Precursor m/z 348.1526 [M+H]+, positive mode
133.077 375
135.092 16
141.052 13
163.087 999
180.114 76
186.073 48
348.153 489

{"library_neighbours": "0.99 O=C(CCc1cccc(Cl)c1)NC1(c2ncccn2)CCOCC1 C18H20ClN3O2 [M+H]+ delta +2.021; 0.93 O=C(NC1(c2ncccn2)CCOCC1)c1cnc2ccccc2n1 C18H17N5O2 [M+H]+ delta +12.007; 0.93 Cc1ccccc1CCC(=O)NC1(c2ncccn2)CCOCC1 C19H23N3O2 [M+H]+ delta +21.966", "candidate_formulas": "C11H19F2N9S (+0.3 ppm), C18H19F2N3O2 (+2.3 ppm), C13H28ClFNO4P (+7.1 ppm), C17H27ClFNOS (-9.4 ppm); 61 CHNOPSFCl formulas within 10 ppm", "formula": "C18H19F2N3O2", "fragments": "186.073 C9H10F2NO+; 180.114 C9H14N3O+; 163.087 C9H11N2O+", "groups": "amide; benzene ring; pyrimidine; aryl fluoride", "smiles": "n1cccnc1C1(NC(=O)CCc2cccc(F)c2F)CCOCC1", "instrument": "Bruker timsTOF Pro 2", "collision_energy": "20 eV", "ccs": "169.9"}
